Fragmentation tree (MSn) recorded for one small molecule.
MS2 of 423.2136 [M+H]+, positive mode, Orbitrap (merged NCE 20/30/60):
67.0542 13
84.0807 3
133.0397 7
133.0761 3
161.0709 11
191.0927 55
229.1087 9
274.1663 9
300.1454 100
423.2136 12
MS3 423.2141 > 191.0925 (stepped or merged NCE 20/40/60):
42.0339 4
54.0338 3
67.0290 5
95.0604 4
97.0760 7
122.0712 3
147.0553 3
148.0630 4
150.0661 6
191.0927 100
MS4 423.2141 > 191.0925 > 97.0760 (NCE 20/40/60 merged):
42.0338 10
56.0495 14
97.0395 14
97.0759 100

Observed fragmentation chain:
C22H27N6O3+ -(C13H16N2O2)-> C9H11N4O+ -(C4H2N2O)-> C5H9N2+
Q: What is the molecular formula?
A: C22H26N6O3
Q: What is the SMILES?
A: COc1ccccc1NC(=O)N1CCC(n2nc(-n3nc(C)cc3C)ccc2=O)CC1
